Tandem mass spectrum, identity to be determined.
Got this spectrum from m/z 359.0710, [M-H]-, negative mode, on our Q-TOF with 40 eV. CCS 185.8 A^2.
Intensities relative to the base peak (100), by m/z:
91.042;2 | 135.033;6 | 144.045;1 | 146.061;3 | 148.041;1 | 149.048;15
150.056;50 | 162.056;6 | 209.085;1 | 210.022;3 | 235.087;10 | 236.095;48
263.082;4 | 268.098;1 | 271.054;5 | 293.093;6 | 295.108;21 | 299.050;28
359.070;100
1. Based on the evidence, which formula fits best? C17H16N2O5S
2. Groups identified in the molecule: ester; lactam; methoxy; aniline nitrogen; sulfonamide; benzene ring
3. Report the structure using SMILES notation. COC(=O)c1cccc(NS(=O)(=O)c2ccc3c(c2)CCC(=O)N3)c1
